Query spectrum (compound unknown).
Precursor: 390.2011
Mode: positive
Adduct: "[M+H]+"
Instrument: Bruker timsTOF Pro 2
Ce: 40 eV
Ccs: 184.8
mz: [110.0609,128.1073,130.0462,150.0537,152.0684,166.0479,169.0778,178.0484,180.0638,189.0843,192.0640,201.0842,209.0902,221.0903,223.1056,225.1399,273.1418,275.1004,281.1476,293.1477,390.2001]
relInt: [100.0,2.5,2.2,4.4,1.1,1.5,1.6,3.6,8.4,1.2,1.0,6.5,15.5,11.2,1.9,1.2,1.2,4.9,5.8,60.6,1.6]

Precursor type [M+H]+; M(neutral) = 390.2011 - 1.0073 = 389.1938 Da.
Accurate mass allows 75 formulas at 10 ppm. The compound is C18H26F3N3O3 (+3.1 ppm, 6 rings plus double bonds).
MS2 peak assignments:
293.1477 C13H20F3N2O2+, loss of C5H7NO
281.1476 C12H20F3N2O2+, loss of C6H7NO
221.0903 C9H12F3N2O+, loss of C9H15NO2
209.0902 C8H12F3N2O+, loss of C10H15NO2
180.0638 C7H9F3NO+, loss of C11H18N2O2
These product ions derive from Cc1nc(CN2CC(C(=O)N3CCOCC3(C)C)C(C(F)(F)F)C2)oc1C, molecular formula C18H26F3N3O3.
